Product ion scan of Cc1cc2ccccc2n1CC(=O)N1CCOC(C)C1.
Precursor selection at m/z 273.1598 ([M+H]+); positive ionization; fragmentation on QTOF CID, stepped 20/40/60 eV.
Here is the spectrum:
Major (above 30% of base peak):
144.0816 [C10H10N+] 273.1606 [C16H21N2O2+]
Moderate (5-30%):
115.0546 [C9H7+] 130.0658 [C9H8N+] 143.0737 [C10H9N+]
Minor (below 5%):
91.0548 117.0660 127.0547 [C10H7+] 128.0512 [C9H6N+]
CCS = 163.3
